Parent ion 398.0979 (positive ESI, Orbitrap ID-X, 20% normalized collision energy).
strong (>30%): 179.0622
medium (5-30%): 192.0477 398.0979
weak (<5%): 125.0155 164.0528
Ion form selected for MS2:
[M+H-H2O]+
Formula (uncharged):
C22H22ClNO3S
What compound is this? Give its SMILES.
O=C(NCC(O)(c1ccsc1)c1ccco1)C1(c2ccc(Cl)cc2)CCCC1
